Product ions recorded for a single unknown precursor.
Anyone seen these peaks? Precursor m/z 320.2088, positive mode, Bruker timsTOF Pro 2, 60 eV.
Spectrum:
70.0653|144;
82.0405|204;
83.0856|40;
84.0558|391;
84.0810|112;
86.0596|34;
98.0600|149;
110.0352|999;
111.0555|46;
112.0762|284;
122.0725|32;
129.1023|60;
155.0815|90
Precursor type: [M+H]+
Molecular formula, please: C16H25N5O2
Translate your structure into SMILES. CN1CC(NC(=O)Nc2ccnn2C2CCCCC2)CCC1=O
